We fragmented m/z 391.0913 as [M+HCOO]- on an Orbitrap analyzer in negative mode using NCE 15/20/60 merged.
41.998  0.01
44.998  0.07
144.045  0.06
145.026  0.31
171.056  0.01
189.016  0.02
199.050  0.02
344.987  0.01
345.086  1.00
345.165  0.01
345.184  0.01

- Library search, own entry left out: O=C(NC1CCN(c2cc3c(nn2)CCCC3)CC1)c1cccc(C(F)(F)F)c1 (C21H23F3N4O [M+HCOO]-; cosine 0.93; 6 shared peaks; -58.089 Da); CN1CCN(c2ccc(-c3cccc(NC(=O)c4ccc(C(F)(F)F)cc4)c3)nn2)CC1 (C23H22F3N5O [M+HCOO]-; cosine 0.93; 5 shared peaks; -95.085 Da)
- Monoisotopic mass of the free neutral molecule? 346.0929
- Possible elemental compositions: C18H13F3N2O2 (+0.5 ppm), C13H11FN8O3 (-2.1 ppm), C10H20F2N4O3S2 (-4.0 ppm), C12H18N4O6S (-4.6 ppm), C11H10F4N8O (+5.0 ppm); 51 CHNOPSFCl formulas within 5 ppm
- Empirical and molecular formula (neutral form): C18H13F3N2O2
- Can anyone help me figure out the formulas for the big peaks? 345.086 C18H12F3N2O2-, 145.026 C7H4F3-, 144.045 C9H6NO-
- Predicted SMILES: O=C(NCc1ccc(-c2ccco2)nc1)c1cccc(C(F)(F)F)c1
